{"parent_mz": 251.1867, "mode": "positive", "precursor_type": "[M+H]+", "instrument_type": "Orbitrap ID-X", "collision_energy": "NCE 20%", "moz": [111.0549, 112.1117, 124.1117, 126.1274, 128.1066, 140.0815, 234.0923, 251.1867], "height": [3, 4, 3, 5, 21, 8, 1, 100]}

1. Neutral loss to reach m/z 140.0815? C7H13N
2. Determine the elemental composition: C13H22N4O
3. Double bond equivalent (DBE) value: 5
4. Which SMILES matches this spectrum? CCN1CCCC(CNC(=O)c2ccn(C)n2)C1
